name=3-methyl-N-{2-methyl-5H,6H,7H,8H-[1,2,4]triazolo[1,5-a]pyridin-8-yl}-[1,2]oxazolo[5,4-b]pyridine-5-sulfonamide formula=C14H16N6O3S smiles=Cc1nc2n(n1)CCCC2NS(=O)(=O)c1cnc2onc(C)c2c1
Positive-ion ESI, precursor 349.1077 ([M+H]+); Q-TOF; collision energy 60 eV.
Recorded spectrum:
68.049 921 C4H6N+
69.044 114
78.034 140
79.054 71
84.055 111 C3H6N3+
95.060 79 C5H7N2+
103.054 96
105.070 321
106.029 151
106.053 76 C6H6N2+
111.066 56 C4H7N4+
123.068 57 C5H7N4+
124.086 60 C6H10N3+
133.039 100 C7H5N2O+
136.087 999 C7H10N3+
137.083 31 C6H9N4+
